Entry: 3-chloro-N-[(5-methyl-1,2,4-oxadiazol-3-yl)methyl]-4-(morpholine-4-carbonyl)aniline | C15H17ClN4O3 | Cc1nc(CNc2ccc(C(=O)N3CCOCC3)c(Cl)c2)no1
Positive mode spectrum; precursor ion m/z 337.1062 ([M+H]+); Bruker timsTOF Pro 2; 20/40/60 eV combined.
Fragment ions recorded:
strong (>30%): 166.0064 [C8H5ClNO+] 250.0381 [C11H9ClN3O2+] 253.0738 [C12H14ClN2O2+] 337.1060 [C15H18ClN4O3+]
medium (5-30%): 102.0343 [C7H4N+] 114.0548 [C5H8NO2+] 138.0111 [C7H5ClN+] 139.0188 140.0258 [C7H7ClN+]
